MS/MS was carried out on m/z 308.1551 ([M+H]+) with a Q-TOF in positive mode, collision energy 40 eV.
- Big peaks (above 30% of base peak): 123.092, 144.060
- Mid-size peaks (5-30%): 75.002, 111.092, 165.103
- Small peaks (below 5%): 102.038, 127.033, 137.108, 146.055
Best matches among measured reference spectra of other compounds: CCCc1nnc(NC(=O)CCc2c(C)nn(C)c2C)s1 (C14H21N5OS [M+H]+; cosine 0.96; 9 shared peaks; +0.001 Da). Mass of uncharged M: 307.1467. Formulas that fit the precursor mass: C9H16F3N9 (-0.8 ppm), C14H21N5OS (+3.7 ppm), C10H21N5O6 (-4.4 ppm); 24 CHNOPSFCl formulas within 10 ppm. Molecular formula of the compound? C14H21N5OS. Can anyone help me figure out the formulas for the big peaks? 165.103 C9H13N2O+, 144.060 C5H10N3S+, 127.033 C5H7N2S+, 123.092 C7H11N2+, 111.092 C6H11N2+. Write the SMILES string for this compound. n1c(C)c(CCC(=O)Nc2nnc(C(C)C)s2)c(C)n1C.
